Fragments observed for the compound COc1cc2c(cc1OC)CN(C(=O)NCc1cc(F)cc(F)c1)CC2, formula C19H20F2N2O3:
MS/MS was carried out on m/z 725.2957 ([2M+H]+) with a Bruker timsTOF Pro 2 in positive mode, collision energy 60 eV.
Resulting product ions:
5-30%: 162.0909 [C10H12NO+]; 195.1173 | >30%: 165.0915 [C10H13O2+]; 194.1186
